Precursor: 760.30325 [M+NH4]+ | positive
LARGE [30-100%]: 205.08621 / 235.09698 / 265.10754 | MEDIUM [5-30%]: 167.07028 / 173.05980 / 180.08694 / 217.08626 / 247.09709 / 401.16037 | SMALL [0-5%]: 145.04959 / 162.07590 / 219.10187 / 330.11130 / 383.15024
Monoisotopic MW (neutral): 742.2684. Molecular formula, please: C34H46O18. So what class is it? Lignan glycosides. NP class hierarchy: Shikimates and Phenylpropanoids / Lignans / Furofuranoid lignans. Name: Liriodendrin. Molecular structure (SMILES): COc1cc(C2OCC3C(c4cc(OC)c(OC5OC(CO)C(O)C(O)C5O)c(OC)c4)OCC23)cc(OC)c1OC1OC(CO)C(O)C(O)C1O. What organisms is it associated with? Eleutherococcus senticosus, Viscum album, Kalopanax septemlobus and others. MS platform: Orbitrap ID-X. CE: NCE 20.
